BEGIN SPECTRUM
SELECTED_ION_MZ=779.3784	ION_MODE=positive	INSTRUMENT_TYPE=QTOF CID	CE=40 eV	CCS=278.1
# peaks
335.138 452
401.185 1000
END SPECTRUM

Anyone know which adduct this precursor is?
[2M+Na]+
Top-ranked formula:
C23H26N2O3
Ring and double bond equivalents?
12
Connectivity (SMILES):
CC(C)c1ccc2c(c1)CCCN2C(=O)CN1C(=O)C2C3C=CC(C3)C2C1=O
